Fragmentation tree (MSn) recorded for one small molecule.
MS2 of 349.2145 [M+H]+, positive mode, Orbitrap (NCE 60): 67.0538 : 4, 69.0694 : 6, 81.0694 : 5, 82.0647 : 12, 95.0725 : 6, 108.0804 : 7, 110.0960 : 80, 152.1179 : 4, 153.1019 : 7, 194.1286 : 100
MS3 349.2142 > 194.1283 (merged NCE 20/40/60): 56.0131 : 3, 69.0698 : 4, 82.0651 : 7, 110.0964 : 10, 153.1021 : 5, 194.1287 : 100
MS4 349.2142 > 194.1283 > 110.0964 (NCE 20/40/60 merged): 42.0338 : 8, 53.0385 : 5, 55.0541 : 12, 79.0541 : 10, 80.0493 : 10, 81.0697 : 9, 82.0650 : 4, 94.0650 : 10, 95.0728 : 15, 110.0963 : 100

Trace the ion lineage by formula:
C17H26FN6O+ -(C7H10FN3)-> C10H16N3O+ -(C3H4N2O)-> C7H12N+
From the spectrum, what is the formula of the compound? C17H25FN6O. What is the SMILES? CCc1ncnc(N(C)CC2CCN(Cc3noc(C)n3)CC2)c1F.
